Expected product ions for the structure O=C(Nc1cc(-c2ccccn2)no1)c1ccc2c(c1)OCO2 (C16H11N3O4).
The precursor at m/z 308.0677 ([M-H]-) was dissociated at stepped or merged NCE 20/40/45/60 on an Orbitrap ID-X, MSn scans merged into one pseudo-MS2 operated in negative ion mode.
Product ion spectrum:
m/z 41.998; 3 = CNO- / 50.003; 3 = C3N- / 72.993; 5 / 90.035; 16 = C6H4N- / 92.027; 6 = C6H4O- / 93.034; 4 = C6H5O- / 116.014; 2 = C7H2NO- / 117.046; 4 = C7H5N2- / 118.030; 95 = C7H4NO- / 121.029; 21 = C7H5O2- / 146.025; 12 = C8H4NO2- / 175.027; 6 / 176.035; 4 / 204.029; 21 / 308.067; 100 = C16H10N3O4-
